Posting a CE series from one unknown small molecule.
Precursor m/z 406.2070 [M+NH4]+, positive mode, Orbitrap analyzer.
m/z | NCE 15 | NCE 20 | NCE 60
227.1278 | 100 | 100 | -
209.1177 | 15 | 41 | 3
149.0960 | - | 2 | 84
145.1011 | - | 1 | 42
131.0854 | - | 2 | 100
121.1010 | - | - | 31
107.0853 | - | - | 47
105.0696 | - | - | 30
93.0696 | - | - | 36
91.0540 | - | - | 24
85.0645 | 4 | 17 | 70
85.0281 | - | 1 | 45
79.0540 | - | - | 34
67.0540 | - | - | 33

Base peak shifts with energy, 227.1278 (C12H19O4+) first, then 131.0854 (C10H11+) at the top of the ramp.
{"fragments": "227.1278 C12H19O4+; 209.1177 C12H17O3+; 149.0960 C10H13O+; 145.1011 C11H13+; 131.0854 C10H11+; 121.1010 C9H13+; 107.0853 C8H11+; 105.0696 C8H9+", "formula": "C18H28O9", "class": "Fatty acyl glycosides", "smiles": "O=C(O)CC1CCC(=O)C1CC=CCCOC1OC(CO)C(O)C(O)C1O", "reported_from": "Solanum tuberosum, Origanum vulgare, among others"}
